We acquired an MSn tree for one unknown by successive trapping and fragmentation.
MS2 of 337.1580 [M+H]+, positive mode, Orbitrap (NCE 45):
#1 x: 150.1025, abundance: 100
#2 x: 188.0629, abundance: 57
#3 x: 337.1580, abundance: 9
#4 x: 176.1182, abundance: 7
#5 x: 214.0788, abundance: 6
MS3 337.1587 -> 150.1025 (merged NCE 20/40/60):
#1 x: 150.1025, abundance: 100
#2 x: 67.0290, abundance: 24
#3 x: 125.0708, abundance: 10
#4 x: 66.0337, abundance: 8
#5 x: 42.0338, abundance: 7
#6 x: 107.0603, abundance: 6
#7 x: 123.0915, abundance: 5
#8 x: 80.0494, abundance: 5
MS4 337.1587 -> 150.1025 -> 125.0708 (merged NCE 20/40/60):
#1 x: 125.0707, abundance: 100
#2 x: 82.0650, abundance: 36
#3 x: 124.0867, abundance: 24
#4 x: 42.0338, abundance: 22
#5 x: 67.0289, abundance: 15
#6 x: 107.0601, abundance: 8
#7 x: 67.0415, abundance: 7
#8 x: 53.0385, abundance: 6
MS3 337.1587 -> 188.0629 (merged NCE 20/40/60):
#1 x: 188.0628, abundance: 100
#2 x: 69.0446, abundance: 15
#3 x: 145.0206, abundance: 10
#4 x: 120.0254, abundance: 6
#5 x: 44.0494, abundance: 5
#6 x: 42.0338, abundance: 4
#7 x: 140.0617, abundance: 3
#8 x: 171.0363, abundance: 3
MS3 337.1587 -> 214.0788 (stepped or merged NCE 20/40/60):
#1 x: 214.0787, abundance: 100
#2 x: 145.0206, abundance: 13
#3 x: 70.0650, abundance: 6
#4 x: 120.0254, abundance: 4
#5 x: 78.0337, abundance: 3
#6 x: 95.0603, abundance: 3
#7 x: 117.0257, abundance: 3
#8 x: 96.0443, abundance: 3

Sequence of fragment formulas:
C15H19F2N6O+ -(C7H7F2N3O)-> C8H12N3+
C15H19F2N6O+ -(C8H11N3)-> C7H8F2N3O+
C15H19F2N6O+ -(C6H9N3)-> C9H10F2N3O+
Deduce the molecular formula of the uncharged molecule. C15H18F2N6O
Compound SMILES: Cc1cc(C)nc(N2CCN(c3nc(C(F)F)cc(=O)[nH]3)CC2)n1
